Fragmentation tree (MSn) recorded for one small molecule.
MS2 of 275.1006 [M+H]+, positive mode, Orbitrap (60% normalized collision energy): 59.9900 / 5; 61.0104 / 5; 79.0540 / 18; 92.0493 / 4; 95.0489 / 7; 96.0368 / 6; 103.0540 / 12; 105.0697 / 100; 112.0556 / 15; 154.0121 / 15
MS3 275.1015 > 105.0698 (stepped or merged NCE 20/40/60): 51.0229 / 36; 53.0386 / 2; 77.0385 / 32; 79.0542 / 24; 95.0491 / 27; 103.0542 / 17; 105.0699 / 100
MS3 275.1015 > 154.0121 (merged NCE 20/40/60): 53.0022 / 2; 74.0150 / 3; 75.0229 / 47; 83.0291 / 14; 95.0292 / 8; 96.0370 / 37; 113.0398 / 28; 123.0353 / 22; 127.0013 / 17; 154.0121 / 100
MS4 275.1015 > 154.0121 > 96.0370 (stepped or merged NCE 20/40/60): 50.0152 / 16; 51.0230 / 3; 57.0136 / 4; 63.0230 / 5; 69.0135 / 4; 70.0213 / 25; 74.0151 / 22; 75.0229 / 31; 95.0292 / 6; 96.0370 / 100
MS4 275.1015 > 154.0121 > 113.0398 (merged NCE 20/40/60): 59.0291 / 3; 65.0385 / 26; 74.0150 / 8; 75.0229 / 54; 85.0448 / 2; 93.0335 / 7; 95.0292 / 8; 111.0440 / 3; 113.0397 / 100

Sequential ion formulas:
C15H16FN2S+ -(C7H7FN2S)-> C8H9+
C15H16FN2S+ -(C8H11N)-> C7H5FNS+ -(CNS)-> C6H5F+
1. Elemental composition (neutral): C15H15FN2S
2. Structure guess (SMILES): CC(NC(=S)Nc1ccc(F)cc1)c1ccccc1
